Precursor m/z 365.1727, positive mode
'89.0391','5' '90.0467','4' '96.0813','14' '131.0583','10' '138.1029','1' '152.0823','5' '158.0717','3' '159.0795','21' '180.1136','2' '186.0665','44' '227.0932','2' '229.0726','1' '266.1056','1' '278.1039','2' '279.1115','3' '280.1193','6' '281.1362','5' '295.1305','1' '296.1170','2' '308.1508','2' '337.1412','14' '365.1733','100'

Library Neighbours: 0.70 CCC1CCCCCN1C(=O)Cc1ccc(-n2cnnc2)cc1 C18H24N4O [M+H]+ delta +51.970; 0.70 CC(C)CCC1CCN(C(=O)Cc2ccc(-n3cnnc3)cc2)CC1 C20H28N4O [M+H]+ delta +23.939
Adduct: [M+H]+
Formula: C19H20N6O2
Precursor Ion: C19H21N6O2+
Fragments: 337.1412 C17H17N6O2+; 186.0665 C10H8N3O+; 158.0717 C9H8N3+; 152.0823 C7H10N3O+; 96.0813 C6H10N+; 90.0467 C7H6+; 89.0391 C7H5+
Smiles: Cc1nnc(C23CCC2CCN3C(=O)Cc2ccc(-n3cnnc3)cc2)o1
Instrument: Bruker timsTOF Pro 2
Collision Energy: stepped 20/40/60 eV
Ccs: 185.1
